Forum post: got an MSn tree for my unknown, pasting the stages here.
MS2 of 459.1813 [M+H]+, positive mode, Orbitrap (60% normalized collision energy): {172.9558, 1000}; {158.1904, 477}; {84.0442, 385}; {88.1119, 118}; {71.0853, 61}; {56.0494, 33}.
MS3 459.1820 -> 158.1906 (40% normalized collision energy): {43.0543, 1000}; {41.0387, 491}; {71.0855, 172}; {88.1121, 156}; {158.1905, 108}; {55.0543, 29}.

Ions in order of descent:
C22H33Cl2N2O4+ -(C12H9Cl2NO4)-> C10H24N+
1. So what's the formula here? C22H32Cl2N2O4
2. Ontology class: Organic acids and derivatives > Carboxylic acids and derivatives > Amino acids, peptides, and analogues
3. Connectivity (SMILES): CCCCCN(CCCCC)C(=O)C(CCC(=O)O)NC(=O)c1ccc(Cl)c(Cl)c1
4. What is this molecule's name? Lorglumide
